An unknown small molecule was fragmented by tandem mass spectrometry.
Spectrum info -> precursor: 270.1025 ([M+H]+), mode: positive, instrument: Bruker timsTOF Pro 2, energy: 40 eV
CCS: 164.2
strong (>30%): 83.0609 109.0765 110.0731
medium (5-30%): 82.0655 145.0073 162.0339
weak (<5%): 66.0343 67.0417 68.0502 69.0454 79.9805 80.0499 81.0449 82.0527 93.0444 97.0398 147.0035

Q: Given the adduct [M+H]+, what is the neutral mass? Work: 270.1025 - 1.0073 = 269.0952 Da.
Elemental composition C10H15N5O2S (+2.1 ppm, RDBE 6), picked from 19 formulas within 10 ppm.
MS2 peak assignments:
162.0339 C4H8N3O2S+, loss of C6H8N2
145.0073 C4H5N2O2S+, loss of C6H11N3
109.0765 C6H9N2+, loss of C4H7N3O2S
83.0609 C4H7N2+, loss of C6H9N3O2S
79.9805 H2NO2S+, loss of C10H14N4
The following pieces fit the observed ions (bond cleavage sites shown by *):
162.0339 *NS(=O)(=O)c1cnn(C)c1
145.0073 *S(=O)(=O)c1cnn(C)c1
109.0765 *C(C)c1cnn(C)c1
79.9805 *NS(*)(=O)=O
Taken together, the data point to 1-methyl-N-[1-(1-methyl-1H-pyrazol-4-yl)ethyl]-1H-pyrazole-4-sulfonamide (C10H15N5O2S; CC(NS(=O)(=O)c1cnn(C)c1)c1cnn(C)c1).
